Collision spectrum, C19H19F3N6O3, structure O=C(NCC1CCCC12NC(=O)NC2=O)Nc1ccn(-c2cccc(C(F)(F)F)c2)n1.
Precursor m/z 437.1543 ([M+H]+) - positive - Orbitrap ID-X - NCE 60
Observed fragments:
228.0744 100% (C10H9F3N3+) / 139.0865 31% (C7H11N2O+)
208.0681 18% (C10H8F2N3+) / 254.0537 14% (C11H7F3N3O+)
181.0572 11% / 188.0619 9% (C10H7FN3+)
201.0635 9% / 166.0463 9%
